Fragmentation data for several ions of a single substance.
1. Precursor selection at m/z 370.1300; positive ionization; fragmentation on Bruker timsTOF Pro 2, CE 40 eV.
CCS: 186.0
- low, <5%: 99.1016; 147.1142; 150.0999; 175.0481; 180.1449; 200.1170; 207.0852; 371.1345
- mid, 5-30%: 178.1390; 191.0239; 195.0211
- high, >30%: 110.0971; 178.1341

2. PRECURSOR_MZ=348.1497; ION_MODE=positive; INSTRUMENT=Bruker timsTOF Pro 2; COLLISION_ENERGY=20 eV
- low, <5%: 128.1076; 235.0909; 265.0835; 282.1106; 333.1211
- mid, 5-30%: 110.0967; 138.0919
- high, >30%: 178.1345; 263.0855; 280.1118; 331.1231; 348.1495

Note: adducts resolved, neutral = 347.1408 from 370.1300 as [M+Na]+, 347.1424 from 348.1497 as [M+H]+.
{"formula": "C16H21N5O2S", "fragments": "from the [M+Na]+ precursor, 178.1341 C10H16N3+, 110.0971 C7H12N+", "smiles": "CC(C(=O)Nc1sccc1C(N)=O)N1CCCC1Cn1cccn1"}
